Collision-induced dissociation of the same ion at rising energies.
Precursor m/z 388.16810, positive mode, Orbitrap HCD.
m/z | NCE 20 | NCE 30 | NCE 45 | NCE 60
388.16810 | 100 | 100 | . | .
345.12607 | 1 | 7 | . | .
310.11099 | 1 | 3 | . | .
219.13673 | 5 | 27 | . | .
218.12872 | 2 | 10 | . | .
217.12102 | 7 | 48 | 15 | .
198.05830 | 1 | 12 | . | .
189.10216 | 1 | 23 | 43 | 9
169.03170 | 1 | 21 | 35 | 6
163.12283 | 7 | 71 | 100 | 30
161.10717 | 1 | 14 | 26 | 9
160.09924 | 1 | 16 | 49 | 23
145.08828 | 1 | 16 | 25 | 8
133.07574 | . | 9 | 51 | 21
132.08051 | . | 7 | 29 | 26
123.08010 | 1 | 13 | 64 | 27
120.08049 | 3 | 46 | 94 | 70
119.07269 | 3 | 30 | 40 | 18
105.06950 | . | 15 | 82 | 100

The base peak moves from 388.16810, C20H26N3O3S+, at the lowest energy to 105.06950, C8H9+, at the highest.
Q: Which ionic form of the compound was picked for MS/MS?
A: [M+H]+
Q: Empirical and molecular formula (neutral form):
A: C20H25N3O3S
Q: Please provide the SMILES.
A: C1CN(C(=O)CNS(=O)(=O)c2cc(C)ccc2C)CCN1c1ccccc1
